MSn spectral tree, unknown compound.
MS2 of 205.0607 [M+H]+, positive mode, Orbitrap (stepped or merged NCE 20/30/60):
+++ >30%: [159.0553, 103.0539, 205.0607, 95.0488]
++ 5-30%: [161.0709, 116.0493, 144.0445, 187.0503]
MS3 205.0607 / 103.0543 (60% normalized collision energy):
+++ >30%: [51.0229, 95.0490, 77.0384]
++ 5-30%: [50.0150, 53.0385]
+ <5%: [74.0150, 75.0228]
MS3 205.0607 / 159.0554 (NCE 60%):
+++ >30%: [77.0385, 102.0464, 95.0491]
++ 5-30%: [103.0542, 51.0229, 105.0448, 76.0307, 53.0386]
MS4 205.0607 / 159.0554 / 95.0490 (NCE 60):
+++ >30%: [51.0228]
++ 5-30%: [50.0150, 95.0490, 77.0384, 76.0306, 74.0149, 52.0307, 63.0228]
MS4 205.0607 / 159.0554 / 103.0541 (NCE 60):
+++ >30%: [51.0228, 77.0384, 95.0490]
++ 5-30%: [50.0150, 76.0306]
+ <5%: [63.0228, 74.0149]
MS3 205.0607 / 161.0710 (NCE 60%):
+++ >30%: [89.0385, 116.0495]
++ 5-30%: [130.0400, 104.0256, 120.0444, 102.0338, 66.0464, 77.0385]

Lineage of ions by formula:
C10H9N2O3+, minus CH2O2 gives C9H7N2O+, minus CN2O gives C8H7+
C10H9N2O3+, minus CO2 gives C9H9N2O+
Give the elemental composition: C10H8N2O3. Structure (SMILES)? O=C(O)Cc1n[nH]c(=O)c2ccccc12.
